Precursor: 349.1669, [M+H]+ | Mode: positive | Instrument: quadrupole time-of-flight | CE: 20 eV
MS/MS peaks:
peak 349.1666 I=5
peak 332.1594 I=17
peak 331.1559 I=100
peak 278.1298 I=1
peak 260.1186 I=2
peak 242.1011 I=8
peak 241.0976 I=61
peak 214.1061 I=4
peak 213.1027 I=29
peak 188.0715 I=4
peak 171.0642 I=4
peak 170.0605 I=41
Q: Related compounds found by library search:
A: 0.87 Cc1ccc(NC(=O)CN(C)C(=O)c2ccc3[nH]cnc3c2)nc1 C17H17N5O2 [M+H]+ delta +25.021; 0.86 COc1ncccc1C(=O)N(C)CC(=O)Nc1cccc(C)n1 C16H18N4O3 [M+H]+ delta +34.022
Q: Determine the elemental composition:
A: C20H20N4O2
Q: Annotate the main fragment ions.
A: 331.1559 C20H19N4O+; 241.0976 C14H13N2O2+; 213.1027 C13H13N2O+; 170.0605 C11H8NO+
Q: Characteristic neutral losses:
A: H2O (water) to 331.1559
Q: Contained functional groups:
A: amide, benzene ring, pyridine
Q: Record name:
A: 2-[N-methyl-1-(2-methylquinolin-8-yl)formamido]-N-(5-methylpyridin-2-yl)acetamide
Q: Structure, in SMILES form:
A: Cc1ccc(NC(=O)CN(C)C(=O)c2cccc3ccc(C)nc23)nc1
